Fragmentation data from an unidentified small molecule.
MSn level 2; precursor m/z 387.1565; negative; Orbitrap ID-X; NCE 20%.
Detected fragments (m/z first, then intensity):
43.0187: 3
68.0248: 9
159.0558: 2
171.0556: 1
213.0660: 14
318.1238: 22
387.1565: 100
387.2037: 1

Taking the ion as [M-H]-, the neutral mass is 387.1565 + 1.0073 = 388.1638 Da.
There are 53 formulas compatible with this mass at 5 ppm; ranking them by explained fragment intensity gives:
C16H20F4N6O +0.8 ppm, 100%
C13H24N8O4S -0.9 ppm, 100%
C12H28N4O8S +2.6 ppm, 100%
C21H20N6O2 -2.6 ppm, 100%
Tied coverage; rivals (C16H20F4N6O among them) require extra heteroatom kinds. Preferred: C21H20N6O2, -2.6 ppm, RDBE 15.
What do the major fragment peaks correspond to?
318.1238 C19H16N3O2-, loss of C2H3N3
213.0660 C12H9N2O2-, loss of C9H10N4
68.0248 C2H2N3-, loss of C19H17N3O2
Substructures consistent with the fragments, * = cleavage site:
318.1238 *Cc1ccc(NC(=O)CCCc2nc(=O)c3ccccc3[nH]2)cc1
213.0660 *C(=O)CCCc1nc(=O)c2ccccc2[nH]1
68.0248 *n1cncn1
The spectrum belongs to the C21H20N6O2 compound O=C(CCCc1nc(=O)c2ccccc2[nH]1)Nc1ccc(Cn2cncn2)cc1.
